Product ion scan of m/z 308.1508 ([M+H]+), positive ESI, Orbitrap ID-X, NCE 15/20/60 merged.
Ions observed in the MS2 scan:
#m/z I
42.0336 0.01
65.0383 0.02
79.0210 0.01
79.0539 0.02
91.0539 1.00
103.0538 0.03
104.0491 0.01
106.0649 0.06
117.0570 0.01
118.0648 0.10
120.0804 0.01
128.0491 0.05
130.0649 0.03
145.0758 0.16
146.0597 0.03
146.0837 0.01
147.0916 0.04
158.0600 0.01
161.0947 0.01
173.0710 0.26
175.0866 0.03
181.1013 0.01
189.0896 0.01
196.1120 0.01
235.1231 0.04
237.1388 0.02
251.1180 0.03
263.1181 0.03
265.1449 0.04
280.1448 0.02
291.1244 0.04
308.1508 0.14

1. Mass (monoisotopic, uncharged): 307.1433
2. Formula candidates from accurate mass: C17H17N5O (+0.7 ppm), C14H18FN5O2 (-3.0 ppm), C15H22N3O2P (-4.7 ppm), C12H17F4N5 (+4.9 ppm); 11 CHNOPSFCl formulas within 5 ppm
3. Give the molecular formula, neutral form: C17H17N5O
4. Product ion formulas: 291.1244 C17H15N4O+; 265.1449 C16H17N4+; 118.0648 C8H8N+; 106.0649 C7H8N+; 91.0539 C7H7+
5. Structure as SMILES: c1cccc(Cn2nnc(C(=O)NCc3ccccc3)c2N)c1
